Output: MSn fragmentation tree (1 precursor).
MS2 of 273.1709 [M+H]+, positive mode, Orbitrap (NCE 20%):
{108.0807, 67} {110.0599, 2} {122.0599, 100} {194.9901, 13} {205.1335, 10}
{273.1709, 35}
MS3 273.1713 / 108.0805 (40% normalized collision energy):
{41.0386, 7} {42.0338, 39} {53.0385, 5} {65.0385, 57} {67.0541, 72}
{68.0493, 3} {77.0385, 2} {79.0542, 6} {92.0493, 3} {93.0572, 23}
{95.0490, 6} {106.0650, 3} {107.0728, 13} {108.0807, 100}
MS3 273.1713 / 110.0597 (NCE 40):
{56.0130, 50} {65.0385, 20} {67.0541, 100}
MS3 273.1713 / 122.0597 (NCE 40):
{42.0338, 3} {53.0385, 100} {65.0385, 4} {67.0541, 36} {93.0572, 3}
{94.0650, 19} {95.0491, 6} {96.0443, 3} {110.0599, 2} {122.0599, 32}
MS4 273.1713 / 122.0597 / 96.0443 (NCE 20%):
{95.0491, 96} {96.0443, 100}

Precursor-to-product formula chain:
C15H21N4O+, minus C8H11N3O gives C7H10N+
C15H21N4O+, minus C9H13N3 gives C6H8NO+
C15H21N4O+, minus C8H13N3 gives C7H8NO+, minus C2H2 gives C5H6NO+
Question: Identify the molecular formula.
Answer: C15H20N4O
Question: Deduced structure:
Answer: n1(C)c(C)ccc1C(=O)N1CCC(n2ccnc2)CC1
